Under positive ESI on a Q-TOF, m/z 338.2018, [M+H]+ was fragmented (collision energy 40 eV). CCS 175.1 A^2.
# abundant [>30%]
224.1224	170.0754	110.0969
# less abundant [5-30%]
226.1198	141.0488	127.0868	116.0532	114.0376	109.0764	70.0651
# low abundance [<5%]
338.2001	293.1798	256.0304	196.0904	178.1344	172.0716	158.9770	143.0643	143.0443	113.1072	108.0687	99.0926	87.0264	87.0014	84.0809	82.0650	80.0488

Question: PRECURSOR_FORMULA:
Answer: C16H28N5OS+
Question: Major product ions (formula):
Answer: 224.1224 C11H18N3S+; 170.0754 C7H12N3S+; 141.0488 C6H9N2S+; 127.0868 C6H11N2O+; 110.0969 C7H12N+; 109.0764 C6H9N2+; 82.0650 C5H8N+; 70.0651 C4H8N+
Question: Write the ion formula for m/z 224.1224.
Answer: C11H18N3S+
Question: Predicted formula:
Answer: C16H27N5OS
Question: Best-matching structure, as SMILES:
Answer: CC(C)(C)c1nsc(N2CCC(N3CCCC3C(N)=O)CC2)n1
